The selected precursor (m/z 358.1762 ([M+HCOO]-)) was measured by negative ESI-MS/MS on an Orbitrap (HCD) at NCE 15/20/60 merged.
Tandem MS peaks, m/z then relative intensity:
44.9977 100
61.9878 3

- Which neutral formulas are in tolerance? C13H23F4N3O (+0.9 ppm), C11H20FN9O (+1.6 ppm), C8H21F2N9O2 (-2.0 ppm), C18H23N3O2 (-3.3 ppm), C9H25FN7O2P (-3.6 ppm); 13 CHNOPSFCl formulas within 5 ppm
- Which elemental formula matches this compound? C18H23N3O2
- how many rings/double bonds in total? 9
- Putative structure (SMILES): c1(C(=O)N2CC(CO)c3ccccc32)cn(C)nc1C(C)(C)C
